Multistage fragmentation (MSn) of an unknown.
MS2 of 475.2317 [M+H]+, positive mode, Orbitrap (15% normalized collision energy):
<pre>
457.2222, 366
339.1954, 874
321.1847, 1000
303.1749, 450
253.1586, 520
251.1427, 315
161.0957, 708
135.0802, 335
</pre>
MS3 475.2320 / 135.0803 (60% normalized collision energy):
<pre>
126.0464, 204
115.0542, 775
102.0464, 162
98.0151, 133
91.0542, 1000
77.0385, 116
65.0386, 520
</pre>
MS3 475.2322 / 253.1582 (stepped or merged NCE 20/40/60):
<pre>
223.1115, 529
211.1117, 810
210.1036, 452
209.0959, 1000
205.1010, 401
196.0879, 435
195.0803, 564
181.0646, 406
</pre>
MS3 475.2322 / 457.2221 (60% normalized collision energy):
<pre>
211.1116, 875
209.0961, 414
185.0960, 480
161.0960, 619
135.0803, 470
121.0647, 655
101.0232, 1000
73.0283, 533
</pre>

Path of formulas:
C26H35O8+, minus C17H24O7 gives C9H11O+
C26H35O8+, minus C8H14O7 gives C18H21O+
C26H35O8+, minus H2O gives C26H33O7+
Q: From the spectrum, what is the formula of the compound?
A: C26H34O8
Q: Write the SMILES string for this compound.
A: CC1CC2C(C(O)CC3(C)C2CCC3(O)C(=O)COC(=O)CCC(=O)O)C2(C)C=CC(=O)C=C12
Q: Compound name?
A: Methylprednisolone hemisuccinate
